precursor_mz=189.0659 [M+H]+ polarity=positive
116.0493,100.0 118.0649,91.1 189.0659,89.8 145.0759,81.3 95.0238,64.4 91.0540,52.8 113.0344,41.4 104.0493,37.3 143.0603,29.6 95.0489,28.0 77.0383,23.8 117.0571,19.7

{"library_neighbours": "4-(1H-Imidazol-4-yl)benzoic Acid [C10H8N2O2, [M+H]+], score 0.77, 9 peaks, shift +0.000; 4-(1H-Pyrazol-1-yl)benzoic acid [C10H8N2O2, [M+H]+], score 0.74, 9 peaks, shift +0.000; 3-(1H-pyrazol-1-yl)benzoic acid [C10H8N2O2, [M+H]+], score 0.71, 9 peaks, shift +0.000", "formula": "C10H8N2O2", "fragments": "145.0759 C9H9N2+; 143.0603 C9H7N2+; 113.0344 C4H5N2O2+; 95.0238 C4H3N2O+; 77.0383 C6H5+", "neutral_losses": "CO2 (carbon dioxide) to 145.0759, CH2O2 (formic acid (or H2O + CO)) to 143.0603", "smiles": "OC(=O)c1cncn1-c1ccccc1", "instrument": "Orbitrap ID-X", "collision_energy": "NCE 45"}
